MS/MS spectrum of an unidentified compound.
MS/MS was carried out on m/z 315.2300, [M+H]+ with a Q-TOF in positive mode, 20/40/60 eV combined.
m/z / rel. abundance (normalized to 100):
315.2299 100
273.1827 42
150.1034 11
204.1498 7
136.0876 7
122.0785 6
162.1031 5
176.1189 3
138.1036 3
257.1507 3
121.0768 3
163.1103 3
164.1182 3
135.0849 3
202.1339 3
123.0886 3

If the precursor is [M+H]+, then M = 315.2300 - 1.0073 = 314.2227 Da.
Within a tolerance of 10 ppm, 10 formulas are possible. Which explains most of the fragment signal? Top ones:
C19H29F3 +1.9 ppm, 44%
C17H26N6 +2.6 ppm, 89%
C16H31ClN4 -3.2 ppm, 44%
C16H30N2O4 +6.9 ppm, 63%
The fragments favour C17H26N6 (+2.6 ppm; RDBE 8).
Taking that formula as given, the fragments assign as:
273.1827 C14H21N6+, loss of propene (C3H6)
204.1498 C12H18N3+, loss of C5H9N3
176.1189 C10H14N3+, loss of C7H13N3
162.1031 C9H12N3+, loss of C8H15N3
150.1034 C8H12N3+, loss of C9H15N3
136.0876 C7H10N3+, loss of C10H17N3
Fragment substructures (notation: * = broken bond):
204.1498 *C1CCN(c2ccnc(C(C)C)n2)CC1
The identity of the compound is CC(C)c1nccc(N2CCC(c3nncn3C(C)C)CC2)n1, formula C17H26N6.
